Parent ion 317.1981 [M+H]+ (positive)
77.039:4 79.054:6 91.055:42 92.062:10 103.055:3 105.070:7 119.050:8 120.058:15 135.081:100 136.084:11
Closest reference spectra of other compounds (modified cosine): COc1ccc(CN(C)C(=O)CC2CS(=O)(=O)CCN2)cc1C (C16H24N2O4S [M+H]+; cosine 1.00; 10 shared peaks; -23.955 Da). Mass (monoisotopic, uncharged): 316.1899. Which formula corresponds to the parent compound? C17H24N4O2. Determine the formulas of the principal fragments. 135.081 C9H11O+; 119.050 C8H7O+; 105.070 C8H9+; 91.055 C7H7+; 79.054 C6H7+. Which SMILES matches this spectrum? COc1ccc(CN(C)C(=O)NCCCn2ccnc2)cc1C. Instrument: Bruker timsTOF Pro 2. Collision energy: 60 eV. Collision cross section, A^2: 173.2.
